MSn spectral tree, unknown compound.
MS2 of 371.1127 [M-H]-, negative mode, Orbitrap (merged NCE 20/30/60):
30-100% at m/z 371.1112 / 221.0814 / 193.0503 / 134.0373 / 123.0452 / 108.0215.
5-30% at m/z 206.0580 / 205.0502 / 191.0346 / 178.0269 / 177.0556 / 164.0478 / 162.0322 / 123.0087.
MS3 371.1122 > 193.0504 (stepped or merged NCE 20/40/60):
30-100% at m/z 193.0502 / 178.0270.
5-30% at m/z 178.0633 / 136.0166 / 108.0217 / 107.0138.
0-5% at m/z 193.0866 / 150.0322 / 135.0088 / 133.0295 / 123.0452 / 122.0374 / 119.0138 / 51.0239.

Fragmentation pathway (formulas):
C20H19O7- -(C10H10O3)-> C10H9O4-
From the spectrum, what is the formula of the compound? C20H20O7. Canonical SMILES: COc1cc(C(=O)C2(C)OC2(C)C(=O)c2ccc(O)c(OC)c2)ccc1O.
